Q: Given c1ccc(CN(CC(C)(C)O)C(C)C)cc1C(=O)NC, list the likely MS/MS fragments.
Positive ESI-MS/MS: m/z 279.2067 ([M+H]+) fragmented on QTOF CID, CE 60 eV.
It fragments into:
mass = 77.0390 79.0550 80.0497 89.0391 90.0468 91.0548 92.0500 93.0577 104.0497 105.0571 118.0655 119.0519 120.0813 133.0530 148.0761
Abund = 18 6 4 6 11 100 5 8 5 9 10 55 32 3 19
ann = [C6H5+] [C6H7+] [C5H6N+] [C7H5+] [C7H6+] [C7H7+] [C6H6N+] [C6H7N+] [C7H6N+] [C7H7N+] [C8H8N+] - [C8H10N+] [C8H7NO+] [C9H10NO+]
